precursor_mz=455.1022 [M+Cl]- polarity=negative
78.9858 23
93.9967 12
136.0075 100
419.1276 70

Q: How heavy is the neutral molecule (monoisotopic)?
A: 420.1331
Q: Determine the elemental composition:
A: C18H23F3N2O4S
Q: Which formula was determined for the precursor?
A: C18H23ClF3N2O4S-
Q: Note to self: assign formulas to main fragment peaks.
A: 419.1276 C18H22F3N2O4S-, 136.0075 C3H6NO3S-, 93.9967 CH4NO2S-, 78.9858 CH3O2S-
Q: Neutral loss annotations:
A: ClH (hydrogen chloride) to 419.1276
Q: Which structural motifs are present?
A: amide; sulfone; benzene ring; piperidine; trifluoromethyl
Q: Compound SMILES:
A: CNC(=O)CS(=O)(=O)C1CCN(C(=O)CCc2ccc(C(F)(F)F)cc2)CC1
Q: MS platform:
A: Orbitrap ID-X
Q: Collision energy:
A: 30% (normalized)
